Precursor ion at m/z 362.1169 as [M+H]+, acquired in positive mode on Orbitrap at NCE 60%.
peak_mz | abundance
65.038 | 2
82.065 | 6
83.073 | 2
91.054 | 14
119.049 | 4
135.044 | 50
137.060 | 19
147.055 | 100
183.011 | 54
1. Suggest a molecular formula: C17H19N3O4S
2. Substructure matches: sulfonamide; benzene ring; piperidine
3. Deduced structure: O=S(=O)(c1ccc2c(c1)CCO2)N1CCCC(Oc2cccnn2)C1
